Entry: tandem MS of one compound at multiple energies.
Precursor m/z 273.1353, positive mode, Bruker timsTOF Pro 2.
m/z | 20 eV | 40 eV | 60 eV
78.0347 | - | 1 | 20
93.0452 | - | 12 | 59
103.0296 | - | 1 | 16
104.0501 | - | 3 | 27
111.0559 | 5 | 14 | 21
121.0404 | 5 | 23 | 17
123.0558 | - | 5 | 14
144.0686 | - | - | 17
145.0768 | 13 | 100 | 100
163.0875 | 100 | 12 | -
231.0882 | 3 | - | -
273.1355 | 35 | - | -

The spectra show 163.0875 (C9H11N2O+) as the strongest signal at low energy, with 145.0768 (C9H9N2+) taking its place at high energy.
Adduct	[M+H]+
Fragments	163.0875 C9H11N2O+; 145.0768 C9H9N2+; 144.0686 C9H8N2+; 123.0558 C6H7N2O+; 121.0404 C6H5N2O+; 111.0559 C5H7N2O+; 104.0501 C7H6N+; 103.0296 C6H3N2+
Formula	C14H16N4O2
Smiles	c1(NC(=O)c2cccnc2NC(C)C)ncccc1O
